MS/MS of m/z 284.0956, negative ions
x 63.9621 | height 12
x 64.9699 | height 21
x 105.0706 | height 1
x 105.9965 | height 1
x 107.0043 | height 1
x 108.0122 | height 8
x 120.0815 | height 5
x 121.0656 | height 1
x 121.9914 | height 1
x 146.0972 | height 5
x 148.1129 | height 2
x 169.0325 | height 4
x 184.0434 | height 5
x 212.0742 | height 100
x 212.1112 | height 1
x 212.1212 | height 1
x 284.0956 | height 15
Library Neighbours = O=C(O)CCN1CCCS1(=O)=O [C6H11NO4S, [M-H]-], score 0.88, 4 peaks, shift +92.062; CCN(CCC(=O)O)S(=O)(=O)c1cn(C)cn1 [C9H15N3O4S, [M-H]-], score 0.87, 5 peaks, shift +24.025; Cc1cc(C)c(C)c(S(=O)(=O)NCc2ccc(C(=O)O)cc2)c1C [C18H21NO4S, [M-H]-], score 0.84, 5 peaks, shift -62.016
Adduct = [M-H]-
Formula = C13H19NO4S
Smiles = CCN(CCC(=O)O)S(=O)(=O)c1ccc(C)c(C)c1
Instrument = Orbitrap ID-X
Collision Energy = NCE 15/20/60 merged
